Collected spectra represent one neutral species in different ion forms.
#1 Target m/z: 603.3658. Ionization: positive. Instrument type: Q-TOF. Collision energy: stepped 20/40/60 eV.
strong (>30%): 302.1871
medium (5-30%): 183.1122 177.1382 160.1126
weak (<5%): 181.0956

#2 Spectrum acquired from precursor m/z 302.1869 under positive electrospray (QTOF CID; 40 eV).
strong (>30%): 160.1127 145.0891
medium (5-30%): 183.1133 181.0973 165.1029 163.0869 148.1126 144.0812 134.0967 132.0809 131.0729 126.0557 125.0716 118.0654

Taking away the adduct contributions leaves 301.1793 from 603.3658 as [2M+H]+; 301.1796 from 302.1869 as [M+H]+.
Proposed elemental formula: C17H23N3O2
Which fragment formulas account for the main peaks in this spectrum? from the [2M+H]+ precursor, 302.1871 C17H24N3O2+, 183.1122 C9H15N2O2+, 181.0956 C9H13N2O2+, 177.1382 C11H17N2+, 160.1126 C11H14N+
Structure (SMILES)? CC1CN(C)c2ccccc2CN1C(=O)C1CCNC(=O)C1
